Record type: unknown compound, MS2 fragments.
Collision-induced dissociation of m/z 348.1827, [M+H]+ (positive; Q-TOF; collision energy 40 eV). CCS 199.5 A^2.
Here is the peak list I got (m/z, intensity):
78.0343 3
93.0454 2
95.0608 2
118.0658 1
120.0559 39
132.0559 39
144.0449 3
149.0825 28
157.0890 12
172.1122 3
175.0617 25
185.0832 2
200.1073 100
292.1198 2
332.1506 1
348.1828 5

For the [M+H]+ case the neutral comes to 348.1827 - 1.0073 = 347.1754 Da.
With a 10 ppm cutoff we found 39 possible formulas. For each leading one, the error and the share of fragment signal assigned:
C17H22FN5O2 -0.9 ppm, 97%
C20H21N5O +2.3 ppm, 98%
C17H25N5OS -7.4 ppm, 97%
C20H21N5O explains the most fragment signal, so it is taken as the formula (+2.3 ppm, 13 rings plus double bonds).
Reading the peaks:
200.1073 C13H14NO+, loss of C7H8N4
175.0617 C8H7N4O+, loss of C12H15N
157.0890 C11H11N+, loss of C9H11N4O
149.0825 C7H9N4+, loss of C13H13NO
132.0559 C7H6N3+, loss of C13H16N2O
120.0559 C6H6N3+, loss of C14H16N2O
Name: 6-tert-butyl-N-({[1,2,4]triazolo[4,3-a]pyridin-3-yl}methyl)-1H-indole-2-carboxamide; Formula: C20H21N5O; SMILES: CC(C)(C)c1ccc2cc(C(=O)NCc3nnc4ccccn34)[nH]c2c1
